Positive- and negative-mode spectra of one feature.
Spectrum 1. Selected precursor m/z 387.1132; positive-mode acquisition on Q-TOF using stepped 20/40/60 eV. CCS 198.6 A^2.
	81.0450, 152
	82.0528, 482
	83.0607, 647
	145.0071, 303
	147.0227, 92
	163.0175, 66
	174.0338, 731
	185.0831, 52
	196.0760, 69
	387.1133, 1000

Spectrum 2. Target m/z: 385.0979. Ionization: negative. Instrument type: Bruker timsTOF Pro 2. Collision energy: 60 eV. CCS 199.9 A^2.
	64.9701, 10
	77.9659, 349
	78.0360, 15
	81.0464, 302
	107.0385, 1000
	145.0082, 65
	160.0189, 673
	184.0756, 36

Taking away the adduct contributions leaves 386.1059 from 387.1132 as [M+H]+, 386.1052 from 385.0979 as [M-H]-.
Empirical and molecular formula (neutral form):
C18H18N4O4S
Fragment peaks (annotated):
from the [M+H]+ precursor, 196.0760 C13H10NO+; 145.0071 C4H5N2O2S+; 83.0607 C4H7N2+; 82.0528 C4H6N2+; 81.0450 C4H5N2+
Output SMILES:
Cn1cnc(S(=O)(=O)NCC(=O)Nc2ccc(Oc3ccccc3)cc2)c1
